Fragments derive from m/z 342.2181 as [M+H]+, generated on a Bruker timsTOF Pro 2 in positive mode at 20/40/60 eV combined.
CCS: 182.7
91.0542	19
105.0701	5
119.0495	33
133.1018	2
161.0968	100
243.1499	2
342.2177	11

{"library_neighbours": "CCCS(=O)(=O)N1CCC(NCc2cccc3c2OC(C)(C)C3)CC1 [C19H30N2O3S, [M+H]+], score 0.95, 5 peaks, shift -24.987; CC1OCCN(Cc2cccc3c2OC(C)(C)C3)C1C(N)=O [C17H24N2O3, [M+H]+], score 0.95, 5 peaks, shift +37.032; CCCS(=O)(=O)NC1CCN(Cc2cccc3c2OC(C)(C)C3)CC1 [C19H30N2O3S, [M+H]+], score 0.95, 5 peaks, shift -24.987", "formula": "C20H27N3O2", "fragments": "161.0968 C11H13O+, 119.0495 C8H7O+, 105.0701 C8H9+, 91.0542 C7H7+", "diagnostic_ions": "91.0542 = benzyl/tropylium", "name": "(2R,3S)-N-[(2,2-dimethyl-2,3-dihydro-1-benzofuran-7-yl)methyl]-2-(1-methyl-1H-pyrazol-4-yl)oxan-3-amine", "smiles": "Cn1cc(C2OCCCC2NCc2cccc3c2OC(C)(C)C3)cn1"}
